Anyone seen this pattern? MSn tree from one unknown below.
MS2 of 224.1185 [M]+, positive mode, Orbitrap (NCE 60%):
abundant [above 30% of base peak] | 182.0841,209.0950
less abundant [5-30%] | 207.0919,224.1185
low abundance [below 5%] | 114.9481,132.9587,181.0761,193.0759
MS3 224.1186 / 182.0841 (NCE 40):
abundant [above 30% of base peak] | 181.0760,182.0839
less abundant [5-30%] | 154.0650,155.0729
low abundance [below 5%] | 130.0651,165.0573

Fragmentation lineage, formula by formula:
C14H14N3+, minus C2H4N gives C12H10N2+
Give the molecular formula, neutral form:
C14H14N3+
Compound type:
Benzoquinolines
Substance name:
3,6-Diamino-10-methylacridinium
Please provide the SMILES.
C[n+]1c2cc(N)ccc2cc2ccc(N)cc21
